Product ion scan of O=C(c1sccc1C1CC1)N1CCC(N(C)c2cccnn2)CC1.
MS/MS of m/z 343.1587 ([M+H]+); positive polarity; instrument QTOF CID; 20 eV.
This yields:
#m/z intensité attribution
110.0718 4 C5H8N3+
123.0271 15 C7H7S+
151.0219 77 C8H7OS+
219.1245 25 C11H15N4O+
234.0950 10 C13H16NOS+
343.1592 100 C18H23N4OS+
